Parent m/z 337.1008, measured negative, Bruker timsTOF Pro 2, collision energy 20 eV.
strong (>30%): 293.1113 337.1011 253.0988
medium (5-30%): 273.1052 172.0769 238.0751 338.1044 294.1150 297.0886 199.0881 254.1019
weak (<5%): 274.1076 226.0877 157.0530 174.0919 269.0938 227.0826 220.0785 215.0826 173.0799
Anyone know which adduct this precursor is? [M-H]-. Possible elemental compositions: C16H16F2N2O4 (+0.8 ppm), C19H15F5 (-3.9 ppm), C8H17F3N4O7 (+9.3 ppm); 82 CHNOPSFCl formulas within 10 ppm. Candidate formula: C16H16F2N2O4. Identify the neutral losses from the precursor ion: CO2 (carbon dioxide) to 293.1113. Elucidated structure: COc1ccc2cc(C(=O)NC(CC(F)F)C(=O)O)c(C)nc2c1.
